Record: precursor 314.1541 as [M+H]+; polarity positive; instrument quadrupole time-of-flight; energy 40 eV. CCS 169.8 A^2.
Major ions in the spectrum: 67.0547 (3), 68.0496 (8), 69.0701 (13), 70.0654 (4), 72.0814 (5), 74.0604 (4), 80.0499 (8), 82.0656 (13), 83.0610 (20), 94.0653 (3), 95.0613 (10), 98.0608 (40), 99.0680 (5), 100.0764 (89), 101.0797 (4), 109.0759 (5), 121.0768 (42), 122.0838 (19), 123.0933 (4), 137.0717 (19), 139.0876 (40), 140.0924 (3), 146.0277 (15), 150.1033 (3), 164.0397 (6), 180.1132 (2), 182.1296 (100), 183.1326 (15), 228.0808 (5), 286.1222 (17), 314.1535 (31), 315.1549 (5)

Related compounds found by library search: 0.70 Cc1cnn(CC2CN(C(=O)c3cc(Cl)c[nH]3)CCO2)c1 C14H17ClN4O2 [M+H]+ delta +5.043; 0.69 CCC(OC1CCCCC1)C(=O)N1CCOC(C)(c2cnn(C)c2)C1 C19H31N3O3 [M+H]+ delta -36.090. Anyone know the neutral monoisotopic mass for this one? 313.1460. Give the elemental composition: C14H23N3O3S. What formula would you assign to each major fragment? 182.1296 C9H16N3O+; 139.0876 C7H11N2O+; 121.0768 C7H9N2+; 100.0764 C5H10NO+; 98.0608 C5H8NO+. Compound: 4-cyclobutylmethanesulfonyl-2-[(4-methyl-1H-pyrazol-1-yl)methyl]morpholine. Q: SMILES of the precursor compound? Cc1cnn(CC2CN(S(=O)(=O)CC3CCC3)CCO2)c1.
